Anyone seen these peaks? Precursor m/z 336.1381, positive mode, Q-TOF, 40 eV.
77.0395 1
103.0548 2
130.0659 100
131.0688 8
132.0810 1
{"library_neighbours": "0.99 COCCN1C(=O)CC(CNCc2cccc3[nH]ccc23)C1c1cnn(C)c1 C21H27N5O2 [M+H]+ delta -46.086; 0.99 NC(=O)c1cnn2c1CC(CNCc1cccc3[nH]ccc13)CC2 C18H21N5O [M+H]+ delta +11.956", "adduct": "[M+H]+", "formula": "C16H21N3O3S", "precursor_ion": "C16H22N3O3S+", "smiles": "CCS(=O)(=O)N1CCN(C(=O)Cn2ccc3ccccc32)CC1"}
